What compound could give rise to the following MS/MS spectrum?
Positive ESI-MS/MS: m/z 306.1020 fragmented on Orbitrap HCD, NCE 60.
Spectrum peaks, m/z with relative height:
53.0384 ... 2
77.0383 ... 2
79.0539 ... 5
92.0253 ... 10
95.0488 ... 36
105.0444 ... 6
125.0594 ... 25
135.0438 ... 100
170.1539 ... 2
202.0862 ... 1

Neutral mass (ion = [M+H]+): 306.1020 - 1.0073 = 305.0947 Da.
formula_candidates=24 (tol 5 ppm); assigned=C13H15N5O2S; error=+0.3 ppm; rdbe=9
Observed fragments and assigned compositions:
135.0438 C8H7O2+, loss of C5H9N5S; methylenedioxybenzyl or methoxybenzoyl
95.0488 C6H7O+, loss of C7H9N5OS
79.0539 C6H7+, loss of C7H9N5O2S
Record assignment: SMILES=COc1ccc(C(=O)N2CCSCC2c2nn[nH]n2)cc1; formula=C13H15N5O2S
